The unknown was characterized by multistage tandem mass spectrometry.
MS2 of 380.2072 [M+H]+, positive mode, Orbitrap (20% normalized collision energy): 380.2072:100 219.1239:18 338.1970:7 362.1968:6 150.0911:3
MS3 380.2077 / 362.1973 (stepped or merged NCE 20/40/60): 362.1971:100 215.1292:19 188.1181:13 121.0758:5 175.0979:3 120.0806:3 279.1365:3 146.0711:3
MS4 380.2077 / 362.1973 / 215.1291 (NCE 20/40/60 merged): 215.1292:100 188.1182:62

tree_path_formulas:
C21H26N5O2+, minus H2O gives C21H24N5O+, minus C9H9NO gives C12H15N4+
Which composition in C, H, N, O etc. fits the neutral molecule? C21H25N5O2
Give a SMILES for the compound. CC(=O)c1ccc(N2CCN(C(=O)c3cc(N4CCCC4)ncn3)CC2)cc1
